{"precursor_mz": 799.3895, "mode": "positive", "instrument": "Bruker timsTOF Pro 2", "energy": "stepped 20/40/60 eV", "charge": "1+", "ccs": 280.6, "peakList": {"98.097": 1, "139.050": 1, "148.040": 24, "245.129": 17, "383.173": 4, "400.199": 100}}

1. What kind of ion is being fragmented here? [2M+H]+
2. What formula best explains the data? C20H25N5O4
3. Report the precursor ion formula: C40H51N10O8+
4. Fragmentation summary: 245.129 C14H17N2O2+; 148.040 C8H6NO2+
5. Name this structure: N-[1-(4-carbamoylbenzoyl)-3-methylpiperidin-4-yl]-5-ethoxy-1H-pyrazole-3-carboxamide
6. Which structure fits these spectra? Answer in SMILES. CCOc1cc(C(=O)NC2CCN(C(=O)c3ccc(C(N)=O)cc3)CC2C)n[nH]1
